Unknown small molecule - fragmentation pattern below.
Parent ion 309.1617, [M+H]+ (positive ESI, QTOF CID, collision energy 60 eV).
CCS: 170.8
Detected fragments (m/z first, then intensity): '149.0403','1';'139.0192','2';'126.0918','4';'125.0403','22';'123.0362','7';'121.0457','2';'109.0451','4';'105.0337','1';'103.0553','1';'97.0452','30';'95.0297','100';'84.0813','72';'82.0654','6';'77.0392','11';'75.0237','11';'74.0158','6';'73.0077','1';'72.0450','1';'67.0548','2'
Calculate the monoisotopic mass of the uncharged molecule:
308.1536
Any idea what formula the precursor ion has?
C16H22FN2O3+
Composition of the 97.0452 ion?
C6H6F+
Q: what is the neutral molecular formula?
C16H21FN2O3
Which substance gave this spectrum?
N-(1-acetylpiperidin-4-yl)-3-(4-fluorophenoxy)propanamide
Assigned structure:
CC(=O)N1CCC(NC(=O)CCOc2ccc(F)cc2)CC1
